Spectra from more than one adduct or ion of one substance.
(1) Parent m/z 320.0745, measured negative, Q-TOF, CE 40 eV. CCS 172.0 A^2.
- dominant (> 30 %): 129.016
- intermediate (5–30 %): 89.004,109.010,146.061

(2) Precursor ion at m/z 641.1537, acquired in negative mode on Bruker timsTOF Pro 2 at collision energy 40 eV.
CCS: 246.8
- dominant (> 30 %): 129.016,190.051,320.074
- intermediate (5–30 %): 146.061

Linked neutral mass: 321.0818 from 320.0745 as [M-H]-, 321.0805 from 641.1537 as [2M-H]-
- Molecular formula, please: C16H13F2NO4
- Main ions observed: from the [2M-H]- precursor, 320.074 C16H12F2NO4-, 190.051 C10H8NO3-, 146.061 C9H8NO-, 129.016 C6H3F2O-
- Resolved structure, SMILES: O=C(O)c1cccc(C(=O)NCCOc2ccc(F)cc2F)c1
- Which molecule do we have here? 3-{[2-(2,4-difluorophenoxy)ethyl]carbamoyl}benzoic acid
